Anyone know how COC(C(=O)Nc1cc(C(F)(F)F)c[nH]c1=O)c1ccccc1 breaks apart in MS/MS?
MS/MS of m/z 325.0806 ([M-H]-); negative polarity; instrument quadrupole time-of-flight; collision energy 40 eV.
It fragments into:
157.0218 (527) "C6H3F2N2O-"; 176.0198 (54) "C6H3F3N2O-"; 177.0279 (1000) "C6H4F3N2O-"; 203.0070 (43) "C7H2F3N2O2-"
